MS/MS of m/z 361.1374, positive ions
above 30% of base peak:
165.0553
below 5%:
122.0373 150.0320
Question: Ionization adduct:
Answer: [M+H]+
Question: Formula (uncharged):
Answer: C16H19F3N2O4
Question: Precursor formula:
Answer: C16H20F3N2O4+
Question: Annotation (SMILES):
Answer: N1(C(=O)c2cc(OC)ccc2OC)CCCC1C(=O)NCC(F)(F)F
Question: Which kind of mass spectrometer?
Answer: Bruker timsTOF Pro 2
Question: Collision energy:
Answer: 40 eV
Question: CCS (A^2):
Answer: 177.7
